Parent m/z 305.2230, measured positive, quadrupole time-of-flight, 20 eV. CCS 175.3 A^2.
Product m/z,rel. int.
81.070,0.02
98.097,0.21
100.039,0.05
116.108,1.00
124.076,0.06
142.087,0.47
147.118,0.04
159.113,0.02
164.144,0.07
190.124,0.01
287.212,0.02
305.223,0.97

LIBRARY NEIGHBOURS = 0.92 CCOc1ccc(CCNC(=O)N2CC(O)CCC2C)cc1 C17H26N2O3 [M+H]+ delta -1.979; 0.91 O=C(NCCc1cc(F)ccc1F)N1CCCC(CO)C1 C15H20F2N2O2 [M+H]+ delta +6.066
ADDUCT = [M+H]+
FORMULA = C18H28N2O2
SMILES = CC1CC(O)CCN1C(=O)NCC(C)(C)c1cccc(C)c1
